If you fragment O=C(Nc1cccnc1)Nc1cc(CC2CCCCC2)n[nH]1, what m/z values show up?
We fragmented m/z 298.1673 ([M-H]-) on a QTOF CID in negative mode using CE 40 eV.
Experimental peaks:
93.0464 <24>
121.0282 <159>
178.1352 <278>
204.1141 <999>
